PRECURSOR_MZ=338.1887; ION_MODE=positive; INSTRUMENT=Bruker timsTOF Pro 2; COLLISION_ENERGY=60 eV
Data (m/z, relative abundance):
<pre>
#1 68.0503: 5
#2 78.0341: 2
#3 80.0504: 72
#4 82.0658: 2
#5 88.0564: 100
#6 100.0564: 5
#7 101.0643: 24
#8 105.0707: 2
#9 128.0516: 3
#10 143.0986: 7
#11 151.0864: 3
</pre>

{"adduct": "[M+H]+", "formula": "C17H24FN3O3", "smiles": "Cc1cccc(C)c1OCCNC(=O)CN1CC(F)CC1C(N)=O"}
